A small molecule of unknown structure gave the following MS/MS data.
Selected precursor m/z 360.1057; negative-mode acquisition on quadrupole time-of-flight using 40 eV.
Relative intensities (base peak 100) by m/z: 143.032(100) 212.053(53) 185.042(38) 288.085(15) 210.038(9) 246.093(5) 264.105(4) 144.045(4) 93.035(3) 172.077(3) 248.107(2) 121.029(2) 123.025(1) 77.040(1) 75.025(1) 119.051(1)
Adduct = [M-H]-
Precursor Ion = C19H16F2NO4-
Formula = C19H17F2NO4
Rdbe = 11
Groups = carboxylic acid, amide, benzene ring, pyrrolidine
Name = (5S)-1-[4-(difluoromethoxy)benzoyl]-5-phenylpyrrolidine-2-carboxylic acid
Smiles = O=C(O)C1CCC(c2ccccc2)N1C(=O)c1ccc(OC(F)F)cc1
